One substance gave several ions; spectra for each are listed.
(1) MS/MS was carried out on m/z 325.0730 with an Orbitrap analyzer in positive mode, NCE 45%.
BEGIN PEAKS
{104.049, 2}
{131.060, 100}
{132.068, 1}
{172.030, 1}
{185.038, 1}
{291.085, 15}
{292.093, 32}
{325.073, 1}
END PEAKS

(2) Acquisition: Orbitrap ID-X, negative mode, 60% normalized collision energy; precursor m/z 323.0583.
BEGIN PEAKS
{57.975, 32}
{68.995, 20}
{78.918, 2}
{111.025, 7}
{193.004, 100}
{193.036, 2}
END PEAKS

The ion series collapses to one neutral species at 324.0657 from 325.0730 as [M+H]+, 324.0656 from 323.0583 as [M-H]-.
Assigned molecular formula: C14H11F3N4S
Which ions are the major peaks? from the [M-H]- precursor, 68.995 CF3-
Canonical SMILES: Cc1cc(C(F)(F)F)nc(SCc2nc3ccccc3[nH]2)n1
